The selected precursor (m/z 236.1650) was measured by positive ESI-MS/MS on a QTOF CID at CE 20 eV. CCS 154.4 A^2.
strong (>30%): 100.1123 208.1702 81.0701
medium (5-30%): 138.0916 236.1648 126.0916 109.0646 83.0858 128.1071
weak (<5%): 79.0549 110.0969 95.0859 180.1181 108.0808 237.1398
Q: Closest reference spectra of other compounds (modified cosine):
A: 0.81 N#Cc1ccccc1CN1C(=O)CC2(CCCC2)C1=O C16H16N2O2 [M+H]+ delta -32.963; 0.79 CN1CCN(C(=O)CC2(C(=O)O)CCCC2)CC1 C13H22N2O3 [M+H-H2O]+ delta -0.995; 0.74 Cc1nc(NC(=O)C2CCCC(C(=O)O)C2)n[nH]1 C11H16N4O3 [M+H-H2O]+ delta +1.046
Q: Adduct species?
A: [M+H-H2O]+
Q: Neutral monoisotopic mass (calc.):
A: 253.1678
Q: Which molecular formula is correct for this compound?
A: C14H23NO3
Q: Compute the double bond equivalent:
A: 4
Q: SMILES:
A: CCC(CC)(CNC(=O)C1CC=CCC1)C(=O)O
Q: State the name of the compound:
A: 2-{[(cyclohex-3-en-1-yl)formamido]methyl}-2-ethylbutanoic acid
